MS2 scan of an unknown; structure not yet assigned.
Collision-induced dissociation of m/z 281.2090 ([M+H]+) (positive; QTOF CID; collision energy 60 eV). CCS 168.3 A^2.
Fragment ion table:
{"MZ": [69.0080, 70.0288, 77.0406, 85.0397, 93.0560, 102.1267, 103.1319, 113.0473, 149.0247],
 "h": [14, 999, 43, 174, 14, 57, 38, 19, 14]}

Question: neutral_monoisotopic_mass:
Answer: 280.2012
Question: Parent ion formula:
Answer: C13H25N6O+
Question: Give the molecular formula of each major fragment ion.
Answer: 102.1267 C6H16N+, 70.0288 C3H4NO+
Question: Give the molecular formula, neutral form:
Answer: C13H24N6O
Question: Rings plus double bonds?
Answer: 5
Question: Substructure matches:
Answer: urea
Question: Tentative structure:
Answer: CCCN(CCC)C(=O)NC(C)c1nnnn1C1CC1
